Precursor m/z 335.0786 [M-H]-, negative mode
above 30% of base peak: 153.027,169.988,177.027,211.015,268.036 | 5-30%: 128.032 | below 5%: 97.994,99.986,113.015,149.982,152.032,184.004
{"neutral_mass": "336.0856", "candidate_formulas": "C15H14F2N4OS (+0.7 ppm), C12H20F4O2S2 (+5.3 ppm), C10H17FN6O2S2 (+6.0 ppm), C11H17ClN4O6 (+6.6 ppm); 93 CHNOPSFCl formulas within 10 ppm", "formula": "C15H14F2N4OS", "fragments": "268.036 C11H8F2N3OS-; 211.015 C9H5F2N2S-; 128.032 C6H4F2N-", "smiles": "CC(CC#N)N(C)C(=O)c1csc(Nc2cc(F)cc(F)c2)n1", "instrument": "Bruker timsTOF Pro 2", "collision_energy": "40 eV", "ccs": "173.2"}
